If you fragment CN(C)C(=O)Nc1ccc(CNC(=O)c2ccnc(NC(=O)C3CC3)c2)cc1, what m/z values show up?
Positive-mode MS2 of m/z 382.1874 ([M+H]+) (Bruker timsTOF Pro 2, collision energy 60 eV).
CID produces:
69.0338 2 / 72.0445 100 / 77.0388 4 / 94.0527 3 / 95.0601 3 / 104.0498 4 / 106.0655 9 / 107.0494 6 / 132.0446 79 / 138.0666 5 / 150.0663 5 / 164.0466 2 / 269.1035 11
